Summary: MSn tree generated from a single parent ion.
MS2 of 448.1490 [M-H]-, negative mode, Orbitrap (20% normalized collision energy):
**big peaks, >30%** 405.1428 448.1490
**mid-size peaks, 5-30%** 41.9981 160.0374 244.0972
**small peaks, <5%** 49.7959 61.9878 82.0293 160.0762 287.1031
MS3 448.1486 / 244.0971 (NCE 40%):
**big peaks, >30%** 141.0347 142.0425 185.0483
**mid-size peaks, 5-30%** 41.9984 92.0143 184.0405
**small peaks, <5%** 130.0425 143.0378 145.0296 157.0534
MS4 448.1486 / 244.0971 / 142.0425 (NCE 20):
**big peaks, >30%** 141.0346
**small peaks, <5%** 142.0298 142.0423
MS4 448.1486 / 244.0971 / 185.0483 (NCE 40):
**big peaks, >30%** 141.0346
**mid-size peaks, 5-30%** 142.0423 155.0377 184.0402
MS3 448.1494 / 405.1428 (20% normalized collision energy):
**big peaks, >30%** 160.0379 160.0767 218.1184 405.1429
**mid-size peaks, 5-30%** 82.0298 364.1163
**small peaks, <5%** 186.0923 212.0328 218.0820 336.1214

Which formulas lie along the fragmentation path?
C22H21F3N3O4-, minus C8H7F3N2O gives C14H14NO3-, minus C4H8NO2 gives C10H6O-
C22H21F3N3O4-, minus C8H7F3N2O gives C14H14NO3-, minus C3H7O gives C11H7NO2-
C22H21F3N3O4-, minus CHNO gives C21H20F3N2O3-
Formula	C22H22F3N3O4
Smiles	c1(C2NC(=O)NC(C)=C2C(=O)Nc2ccccc2C(F)(F)F)ccc(OCCOC)cc1
